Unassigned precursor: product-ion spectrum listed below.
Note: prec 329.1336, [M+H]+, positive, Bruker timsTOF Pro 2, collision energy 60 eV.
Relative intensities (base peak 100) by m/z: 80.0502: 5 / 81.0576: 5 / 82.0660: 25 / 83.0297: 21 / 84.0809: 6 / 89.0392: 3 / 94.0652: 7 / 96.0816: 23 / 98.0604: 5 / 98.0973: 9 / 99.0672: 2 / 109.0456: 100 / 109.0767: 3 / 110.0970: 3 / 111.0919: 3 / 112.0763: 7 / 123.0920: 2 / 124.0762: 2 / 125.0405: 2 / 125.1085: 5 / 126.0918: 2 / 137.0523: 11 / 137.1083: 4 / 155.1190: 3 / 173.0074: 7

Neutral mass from [M+H]+: 329.1336 - 1.0073 = 328.1263 Da.
Candidates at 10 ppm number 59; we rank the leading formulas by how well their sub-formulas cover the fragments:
C13H15F3N6O +1.2 ppm, 100%
C15H21FN2O3S +1.9 ppm, 99%
C9H22FN6O2PS +5.1 ppm, 99%
C11H20F3N4O2P -3.9 ppm, 96%
Fragments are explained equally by C15H21FN2O3S and C13H15F3N6O; identified formula C15H21FN2O3S (+1.9 ppm, RDBE 6).
Formulas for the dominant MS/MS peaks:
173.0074 C7H6FO2S+, loss of C8H16N2O
112.0763 C6H10NO+, loss of C9H12FNO2S
109.0456 C7H6F+, loss of C8H16N2O3S; fluorobenzyl
98.0973 C6H12N+, loss of C9H10FNO3S
96.0816 C6H10N+, loss of C9H12FNO3S
94.0652 C6H8N+, loss of C9H14FNO3S
84.0809 C5H10N+, loss of C10H12FNO3S; tetrahydropyridinium (piperidine type)
82.0660 C5H8N+, loss of C10H14FNO3S
81.0576 C5H7N+, loss of C10H15FNO3S
Likely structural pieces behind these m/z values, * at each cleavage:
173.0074 *S(=O)(=O)c1c(C)cccc1F
112.0763 *OC1CCN(C)CC1*
109.0456 *c1c(C)cccc1F
98.0973 *C1CCN(C)CC1*
The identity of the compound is N1(C)CCC2OCCN(S(=O)(=O)c3c(C)cccc3F)C2C1, formula C15H21FN2O3S.
